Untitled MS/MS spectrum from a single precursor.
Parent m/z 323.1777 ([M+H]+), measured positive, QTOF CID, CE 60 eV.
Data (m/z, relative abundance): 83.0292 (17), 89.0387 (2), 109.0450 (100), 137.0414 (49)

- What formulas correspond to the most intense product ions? 137.0414 C8H6FO+; 109.0450 C7H6F+
- Name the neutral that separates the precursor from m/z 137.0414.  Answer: C9H18N2O2
- Anything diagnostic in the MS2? 109.0450 = fluorobenzyl
- Formula: C17H23FN2O3
- Total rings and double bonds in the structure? 7
- Structure, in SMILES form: COC(=O)CCN1CCN(C(=O)c2ccc(F)c(C)c2)C(C)C1
